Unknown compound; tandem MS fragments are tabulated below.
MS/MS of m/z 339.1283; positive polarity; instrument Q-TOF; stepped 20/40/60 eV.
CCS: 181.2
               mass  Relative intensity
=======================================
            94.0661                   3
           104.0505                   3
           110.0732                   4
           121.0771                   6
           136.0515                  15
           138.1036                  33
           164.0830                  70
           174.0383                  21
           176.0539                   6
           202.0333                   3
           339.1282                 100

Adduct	[M+H]+
Neutral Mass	338.1201
Precursor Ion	C18H19N4OS+
Fragments	176.0539 C10H10NS+; 174.0383 C10H8NS+; 164.0830 C8H10N3O+; 138.1036 C7H12N3+; 136.0515 C6H6N3O+; 121.0771 C7H9N2+; 104.0505 C7H6N+
Formula	C18H18N4OS
Rdbe	12
Smiles	Cn1nc2c(c1NC(=O)Cc1csc(-c3ccccc3)n1)CCC2
